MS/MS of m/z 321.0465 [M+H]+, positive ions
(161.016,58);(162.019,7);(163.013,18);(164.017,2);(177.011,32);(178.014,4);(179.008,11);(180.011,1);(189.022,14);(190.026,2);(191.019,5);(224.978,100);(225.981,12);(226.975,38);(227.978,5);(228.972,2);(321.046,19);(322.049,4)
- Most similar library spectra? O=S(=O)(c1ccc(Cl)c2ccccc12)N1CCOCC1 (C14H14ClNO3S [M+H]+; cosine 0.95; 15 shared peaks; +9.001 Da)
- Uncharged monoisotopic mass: 320.0386
- Formula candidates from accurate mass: C15H13ClN2O2S (+1.9 ppm), C13H6F6N2O (+2.5 ppm), C19H10FO2P (-3.2 ppm); 94 CHNOPSFCl formulas within 10 ppm
- Which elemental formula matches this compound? C15H13ClN2O2S
- Structure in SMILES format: Cc1cc(C)n(S(=O)(=O)c2ccc(Cl)c3ccccc23)n1
- Instrument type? Bruker timsTOF Pro 2
- Which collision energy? 20 eV
- CCS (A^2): 164.3
